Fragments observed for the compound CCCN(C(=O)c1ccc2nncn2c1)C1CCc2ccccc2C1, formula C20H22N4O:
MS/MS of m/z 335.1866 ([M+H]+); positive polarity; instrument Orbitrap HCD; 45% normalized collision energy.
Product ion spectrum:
| m/z | rel. int. |
|---|---|
| 58.0648 | 64 |
| 96.0553 | 88 |
| 120.0553 | 243 |
| 129.0699 | 39 |
| 131.0853 | 118 |
| 148.0503 | 999 |
| 163.0612 | 94 |
| 188.1434 | 160 |
| 205.1086 | 665 |
| 335.1874 | 66 |
